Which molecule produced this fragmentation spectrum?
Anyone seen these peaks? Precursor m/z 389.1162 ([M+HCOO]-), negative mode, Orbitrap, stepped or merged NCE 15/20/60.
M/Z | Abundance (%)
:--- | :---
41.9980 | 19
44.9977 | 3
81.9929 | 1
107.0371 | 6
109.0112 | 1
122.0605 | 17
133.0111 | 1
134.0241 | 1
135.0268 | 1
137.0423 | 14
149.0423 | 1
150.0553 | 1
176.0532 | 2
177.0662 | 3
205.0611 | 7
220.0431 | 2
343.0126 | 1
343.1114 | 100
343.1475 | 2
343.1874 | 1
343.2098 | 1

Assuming [M+HCOO]-, subtracting the adduct gives 389.1162 - 44.9982 = 344.1180 Da for the neutral.
Taking C18H20N2O3S from the 40 candidates at 5 ppm (-4.3 ppm error, RDBE 10).
Major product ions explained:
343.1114 C18H19N2O3S-, loss of formic acid from the adduct (CH2O2)
205.0611 C10H9N2O3-, loss of C9H12O2S
177.0662 C9H9N2O2-, loss of C10H12O3S
137.0423 C8H9S-, loss of C11H12N2O5
122.0605 C7H8NO-, loss of C12H13NO4S
107.0371 C6H5NO-, loss of C13H16NO4S
41.9980 CNO-, loss of C18H21NO4S; cyanate
Rough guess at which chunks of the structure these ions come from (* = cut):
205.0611 *C(=O)NCC(=O)Nc1cccc(OC)c1
177.0662 *NCC(=O)Nc1cccc(OC)c1
137.0423 *c1cc2c(s1)CCCC2
122.0605 *Nc1cccc(OC)c1
Identified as COc1cccc(NC(=O)CNC(=O)c2cc3c(s2)CCCC3)c1 (molecular formula C18H20N2O3S).
